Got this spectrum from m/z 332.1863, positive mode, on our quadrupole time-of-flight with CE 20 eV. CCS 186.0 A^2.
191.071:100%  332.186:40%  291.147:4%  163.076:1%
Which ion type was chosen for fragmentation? [M+H]+
Determine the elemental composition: C19H25NO4
Peak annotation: 291.147 C16H21NO4+; 191.071 C11H11O3+
Q: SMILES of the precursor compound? c1(OCC=C)ccc(C(=O)N2CCOC(C3CCC3)C2)cc1OC
Name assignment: 2-cyclobutyl-4-[3-methoxy-4-(prop-2-en-1-yloxy)benzoyl]morpholine
